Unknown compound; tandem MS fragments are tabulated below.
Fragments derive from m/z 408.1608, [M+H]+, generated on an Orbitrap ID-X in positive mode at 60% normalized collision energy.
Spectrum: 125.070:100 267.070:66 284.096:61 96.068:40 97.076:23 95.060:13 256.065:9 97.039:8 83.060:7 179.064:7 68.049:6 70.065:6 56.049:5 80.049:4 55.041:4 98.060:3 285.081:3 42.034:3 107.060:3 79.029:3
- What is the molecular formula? C20H21N7OS
- Identify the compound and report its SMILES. Cn1cc(C(CO)Nc2nc(-c3cnccn3)nc3sc4c(c23)CCCC4)cn1
